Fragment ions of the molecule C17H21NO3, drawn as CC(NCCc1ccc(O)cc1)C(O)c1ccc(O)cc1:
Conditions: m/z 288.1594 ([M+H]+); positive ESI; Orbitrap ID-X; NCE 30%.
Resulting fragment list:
over 30%	150.091 [C9H12NO+],121.065 [C8H9O+]
5 to 30%	270.149 [C17H20NO2+]
up to 5%	133.065 [C9H9O+],93.070 [C7H9+]
